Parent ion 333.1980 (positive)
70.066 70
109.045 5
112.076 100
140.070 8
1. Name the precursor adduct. [M+H]+
2. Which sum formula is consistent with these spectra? C19H25FN2O2
3. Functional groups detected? amide, benzene ring, pyrrolidine, aryl fluoride
4. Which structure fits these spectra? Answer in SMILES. O=C(C)N1CCCC1C(=O)NCC1(c2ccc(F)cc2)CCCC1
5. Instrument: Bruker timsTOF Pro 2
6. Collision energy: 40 eV
7. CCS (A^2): 175.5
